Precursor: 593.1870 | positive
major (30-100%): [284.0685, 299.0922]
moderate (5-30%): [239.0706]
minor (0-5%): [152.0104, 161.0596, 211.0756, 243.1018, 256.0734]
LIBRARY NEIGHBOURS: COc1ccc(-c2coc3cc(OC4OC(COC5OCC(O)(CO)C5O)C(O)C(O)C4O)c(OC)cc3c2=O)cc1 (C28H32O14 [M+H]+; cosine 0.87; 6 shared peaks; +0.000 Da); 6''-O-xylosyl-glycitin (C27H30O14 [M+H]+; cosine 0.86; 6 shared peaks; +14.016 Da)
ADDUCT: [M+H]+
CANDIDATE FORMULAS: C27H31Cl2F5N4O (+0.4 ppm), C28H32O14 (+0.9 ppm), C22H29Cl2F3N10O2 (-1.2 ppm), C21H41Cl2F2O10P (+2.5 ppm), C25H44Cl2FO4PS2 (+3.0 ppm); 416 CHNOPSFCl formulas within 5 ppm
FORMULA: C28H32O14
FRAGMENTS: 299.0922 C17H15O5+; 284.0685 C16H12O5+; 239.0706 C15H11O3+
NP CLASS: Shikimates and Phenylpropanoids > Isoflavonoids
SMILES: COc1ccc(-c2coc3c(OC)c(OC4OC(COC5OCC(O)(CO)C5O)C(O)C(O)C4O)ccc3c2=O)cc1
REPORTED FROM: Glycosmis pentaphylla
INSTRUMENT: Orbitrap ID-X
COLLISION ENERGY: NCE 60
